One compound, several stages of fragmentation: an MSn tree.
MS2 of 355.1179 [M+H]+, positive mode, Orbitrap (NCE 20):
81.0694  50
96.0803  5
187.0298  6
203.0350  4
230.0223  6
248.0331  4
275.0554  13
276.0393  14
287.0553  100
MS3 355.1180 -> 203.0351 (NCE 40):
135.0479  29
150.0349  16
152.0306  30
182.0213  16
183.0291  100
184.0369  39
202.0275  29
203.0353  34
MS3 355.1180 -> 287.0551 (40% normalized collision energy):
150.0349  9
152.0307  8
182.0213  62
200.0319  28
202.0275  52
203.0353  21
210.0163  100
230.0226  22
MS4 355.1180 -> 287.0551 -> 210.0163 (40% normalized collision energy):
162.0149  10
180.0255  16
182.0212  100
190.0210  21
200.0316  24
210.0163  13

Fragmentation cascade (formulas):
C16H15F4N4O+ -(C5H8)-> C11H7F4N4O+
{"formula": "C16H14F4N4O", "smiles": "CC1=CCN(C(=O)c2nnn(-c3ccc(F)cc3)c2C(F)(F)F)CC1"}
